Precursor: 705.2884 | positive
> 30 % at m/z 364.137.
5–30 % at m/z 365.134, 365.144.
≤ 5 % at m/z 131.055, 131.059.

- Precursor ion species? [2M+Na]+
- Determine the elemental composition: C17H19N5O3
- Resolved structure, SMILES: COCc1ncc(-c2noc(CC(O)Cc3ccccc3)n2)c(N)n1
- MS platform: Bruker timsTOF Pro 2
- Energy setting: 40 eV
- CCS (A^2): 258.7
